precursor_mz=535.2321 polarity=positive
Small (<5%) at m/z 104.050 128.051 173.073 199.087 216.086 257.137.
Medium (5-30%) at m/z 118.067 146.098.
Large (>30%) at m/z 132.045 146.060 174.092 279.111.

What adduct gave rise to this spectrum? [2M+Na]+
Monoisotopic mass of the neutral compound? 256.1212
Top-ranked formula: C15H16N2O2
Can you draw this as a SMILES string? Cc1cc(C(=O)N2c3ccccc3CCC2C)no1
So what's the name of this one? 2-methyl-1-(5-methyl-1,2-oxazole-3-carbonyl)-1,2,3,4-tetrahydroquinoline
MS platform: Bruker timsTOF Pro 2
Energy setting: 60 eV
CCS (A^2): 235.6
